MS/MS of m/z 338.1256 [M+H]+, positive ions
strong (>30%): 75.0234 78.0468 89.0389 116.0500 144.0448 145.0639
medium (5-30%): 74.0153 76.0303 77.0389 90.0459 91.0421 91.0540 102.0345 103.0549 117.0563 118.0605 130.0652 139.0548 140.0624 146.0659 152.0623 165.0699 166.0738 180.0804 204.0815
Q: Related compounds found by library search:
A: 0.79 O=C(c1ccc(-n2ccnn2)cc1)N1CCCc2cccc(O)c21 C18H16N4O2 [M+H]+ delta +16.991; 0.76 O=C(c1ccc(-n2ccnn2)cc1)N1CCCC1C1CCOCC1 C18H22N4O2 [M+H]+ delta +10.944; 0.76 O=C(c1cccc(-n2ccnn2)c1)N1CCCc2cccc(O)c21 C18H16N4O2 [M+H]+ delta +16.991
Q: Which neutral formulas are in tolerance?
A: C17H15N5O3 (+2.5 ppm), C13H19F3N3O2P (+4.8 ppm), C8H21ClFN5O6 (+5.6 ppm), C10H22ClF2N3O5 (-9.7 ppm); 59 CHNOPSFCl formulas within 10 ppm
Q: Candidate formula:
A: C17H15N5O3
Q: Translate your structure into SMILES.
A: CN(Cc1ccc([N+](=O)[O-])cc1)C(=O)c1cccc(-n2ccnn2)c1
Q: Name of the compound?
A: N-methyl-N-[(4-nitrophenyl)methyl]-3-(1H-1,2,3-triazol-1-yl)benzamide
Q: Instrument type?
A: Bruker timsTOF Pro 2
Q: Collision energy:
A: 60 eV
Q: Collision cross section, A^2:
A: 173.4
